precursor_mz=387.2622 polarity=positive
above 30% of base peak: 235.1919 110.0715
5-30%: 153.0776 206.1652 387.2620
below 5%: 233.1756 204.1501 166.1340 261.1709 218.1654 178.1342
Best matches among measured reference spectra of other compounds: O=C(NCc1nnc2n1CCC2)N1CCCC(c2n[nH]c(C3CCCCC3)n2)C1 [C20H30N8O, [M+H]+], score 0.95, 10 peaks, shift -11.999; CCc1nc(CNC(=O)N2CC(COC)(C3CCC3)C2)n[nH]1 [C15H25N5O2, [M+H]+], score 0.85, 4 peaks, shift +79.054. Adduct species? [M+H]+. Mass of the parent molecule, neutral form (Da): 386.2543. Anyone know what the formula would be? C19H30N8O. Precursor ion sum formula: C19H31N8O+. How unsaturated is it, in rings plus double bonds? 9. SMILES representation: CC(NC(=O)N1CCCC(c2n[nH]c(C3CCCCC3)n2)C1)c1nncn1C. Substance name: 3-(5-cyclohexyl-1H-1,2,4-triazol-3-yl)-N-[1-(4-methyl-4H-1,2,4-triazol-3-yl)ethyl]piperidine-1-carboxamide. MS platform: Bruker timsTOF Pro 2. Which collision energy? 20/40/60 eV combined. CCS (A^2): 192.3.
